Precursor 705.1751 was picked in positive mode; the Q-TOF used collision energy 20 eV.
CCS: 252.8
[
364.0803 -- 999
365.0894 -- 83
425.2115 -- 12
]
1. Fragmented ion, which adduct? [2M+Na]+
2. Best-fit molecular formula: C18H16ClN3O2
3. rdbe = 12
